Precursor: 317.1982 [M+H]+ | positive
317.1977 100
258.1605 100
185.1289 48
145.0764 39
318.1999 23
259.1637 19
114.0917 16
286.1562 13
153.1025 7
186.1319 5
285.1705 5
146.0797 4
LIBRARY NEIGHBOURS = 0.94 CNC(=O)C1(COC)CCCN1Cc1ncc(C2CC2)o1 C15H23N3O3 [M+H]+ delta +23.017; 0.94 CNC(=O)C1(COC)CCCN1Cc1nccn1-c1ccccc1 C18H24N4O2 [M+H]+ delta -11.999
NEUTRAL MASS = 316.1899
FORMULA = C17H24N4O2
SMILES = c1cccc2nc(CN3CCCC3(COC)C(=O)NC)n(C)c12
INSTRUMENT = Bruker timsTOF Pro 2
COLLISION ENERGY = 20 eV
CCS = 175.1
